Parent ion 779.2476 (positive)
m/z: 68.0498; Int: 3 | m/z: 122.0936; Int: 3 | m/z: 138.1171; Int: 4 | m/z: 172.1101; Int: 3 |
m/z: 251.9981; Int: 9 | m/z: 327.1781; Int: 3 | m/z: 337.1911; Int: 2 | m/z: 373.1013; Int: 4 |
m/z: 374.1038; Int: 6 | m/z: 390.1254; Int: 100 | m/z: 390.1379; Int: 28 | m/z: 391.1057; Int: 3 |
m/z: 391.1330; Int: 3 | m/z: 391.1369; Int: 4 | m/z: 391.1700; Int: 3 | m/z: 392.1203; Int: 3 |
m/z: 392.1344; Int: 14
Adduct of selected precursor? [2M+H]+. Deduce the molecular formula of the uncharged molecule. C19H20FN3O3S. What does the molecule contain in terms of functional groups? secondary amine, sulfonamide, benzene ring, pyridine, piperidine, pyrrolidine, aryl fluoride. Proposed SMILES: C1C2C3CCC(CC12NS(=O)(=O)c1cccnc1Oc1ccc(F)cc1)N3. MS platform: Bruker timsTOF Pro 2. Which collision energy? stepped 20/40/60 eV.
